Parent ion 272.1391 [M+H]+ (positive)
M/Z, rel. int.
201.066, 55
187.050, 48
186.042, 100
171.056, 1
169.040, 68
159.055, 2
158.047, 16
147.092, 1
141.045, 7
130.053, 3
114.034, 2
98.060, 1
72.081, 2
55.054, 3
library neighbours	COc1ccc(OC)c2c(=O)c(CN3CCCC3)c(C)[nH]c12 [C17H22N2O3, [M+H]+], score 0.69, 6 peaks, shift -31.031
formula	C15H17N3O2
precursor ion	C15H18N3O2+
fragments	201.066 C11H9N2O2+; 186.042 C10H6N2O2+; 169.040 C10H5N2O+
smiles	COc1ccc2cc(NC(=O)N3CCCC3)ccc2n1
instrument	Orbitrap ID-X
collision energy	NCE 60%
